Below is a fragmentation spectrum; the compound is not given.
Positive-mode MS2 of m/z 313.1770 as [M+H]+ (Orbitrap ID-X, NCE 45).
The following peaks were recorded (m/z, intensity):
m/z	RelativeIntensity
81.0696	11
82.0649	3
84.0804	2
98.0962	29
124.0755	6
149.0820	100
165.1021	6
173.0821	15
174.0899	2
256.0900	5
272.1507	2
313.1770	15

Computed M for [M+H]+: 313.1770 - 1.0073 = 312.1697
16 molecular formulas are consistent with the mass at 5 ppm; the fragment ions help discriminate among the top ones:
C16H20N6O -0.4 ppm, 97%
C15H24N2O5 +3.8 ppm, 32%
C13H21FN6O2 -4.1 ppm, 89%
Since C16H20N6O explains more fragment intensity than any rival, it was chosen (-0.4 ppm, RDBE 10).
So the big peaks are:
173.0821 C9H9N4+, loss of C7H12N2O
165.1021 C9H13N2O+, loss of C7H8N4
149.0820 C7H9N4+, loss of C9H12N2O
124.0755 C7H10NO+, loss of C9H11N5
98.0962 C6H12N+, loss of C10H9N5O
82.0649 C5H8N+, loss of C11H13N5O
81.0696 C6H9+, loss of C10H12N6O
For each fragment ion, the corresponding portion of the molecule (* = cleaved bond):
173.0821 *CC(*)N(C)c1ncnc2[nH]ccc12
165.1021 *C1CN(C(=O)CC#N)CCC1C
149.0820 *N(C)c1ncnc2[nH]ccc12
124.0755 *C(=O)N1CCC(C)C(*)C1
The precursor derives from Tofacitinib (C16H20N6O), SMILES CC1CCN(C(=O)CC#N)CC1N(C)c1ncnc2[nH]ccc12.
Structural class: N-acylpiperidines
